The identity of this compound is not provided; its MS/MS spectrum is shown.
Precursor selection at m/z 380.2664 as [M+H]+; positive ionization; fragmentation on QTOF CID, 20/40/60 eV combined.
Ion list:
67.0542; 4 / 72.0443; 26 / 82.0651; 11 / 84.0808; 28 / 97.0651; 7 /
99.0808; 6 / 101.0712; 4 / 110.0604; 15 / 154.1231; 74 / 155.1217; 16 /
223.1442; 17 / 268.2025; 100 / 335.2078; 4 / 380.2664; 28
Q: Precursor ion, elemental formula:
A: C19H34N5O3+
Q: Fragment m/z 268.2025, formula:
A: C14H26N3O2+
Q: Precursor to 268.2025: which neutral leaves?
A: C5H8N2O
Q: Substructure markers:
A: 84.0808 = tetrahydropyridinium (piperidine type)
Q: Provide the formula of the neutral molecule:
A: C19H33N5O3
Q: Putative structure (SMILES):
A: C1COCCC1C(NC1CCN(C(=O)N(C)C)CC1)c1nc(C(C)C)no1
